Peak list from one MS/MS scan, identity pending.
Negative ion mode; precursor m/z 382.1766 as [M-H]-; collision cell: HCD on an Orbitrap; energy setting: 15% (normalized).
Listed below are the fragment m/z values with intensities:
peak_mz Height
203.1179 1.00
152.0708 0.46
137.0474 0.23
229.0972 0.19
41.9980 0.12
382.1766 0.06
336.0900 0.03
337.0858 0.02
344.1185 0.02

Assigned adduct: [M-H]-. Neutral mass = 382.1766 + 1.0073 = 383.1839 Da.
34 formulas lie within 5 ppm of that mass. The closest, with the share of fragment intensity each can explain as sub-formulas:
C16H26ClN7O2 +0.6 ppm, 97%
C11H23F2N9O4 -0.6 ppm, 97%
C15H26N7O3P +1.0 ppm, 97%
C21H25N3O4 -1.6 ppm, 97%
C14H22FN9O3 +2.4 ppm, 97%
Equal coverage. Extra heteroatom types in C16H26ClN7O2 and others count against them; C21H25N3O4 stands (-1.6 ppm, RDBE 11).
Taking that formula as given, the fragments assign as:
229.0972 C13H13N2O2-, loss of C8H11NO2
203.1179 C12H15N2O-, loss of C9H9NO3
152.0708 C8H10NO2-, loss of C13H14N2O2
137.0474 C7H7NO2-, loss of C14H17N2O2
41.9980 CNO-, loss of C20H24N2O3; cyanate
Best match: COc1ccc(NC(=O)NCC2CC(=O)N(c3ccc(C)cc3)C2)cc1OC [C21H25N3O4]
